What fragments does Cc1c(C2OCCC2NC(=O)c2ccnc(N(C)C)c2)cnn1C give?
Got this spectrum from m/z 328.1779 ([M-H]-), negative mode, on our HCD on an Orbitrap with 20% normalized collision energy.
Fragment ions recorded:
{174.0555, 0.04}[C10H8NO2-]  {282.0811, 0.02}  {298.1673, 0.12}[C16H20N5O-]  {328.1780, 1.00}[C17H22N5O2-]
